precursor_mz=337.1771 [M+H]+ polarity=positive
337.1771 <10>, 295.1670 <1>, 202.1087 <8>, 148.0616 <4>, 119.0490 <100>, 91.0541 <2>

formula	C18H20N6O
precursor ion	C18H21N6O+
fragments	202.1087 C10H12N5+; 148.0616 C6H6N5+; 119.0490 C8H7O+
smiles	Cc1ccccc1C(=O)NC1CCN(c2ncnc3nc[nH]c23)CC1
instrument	Orbitrap ID-X
collision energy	NCE 30%
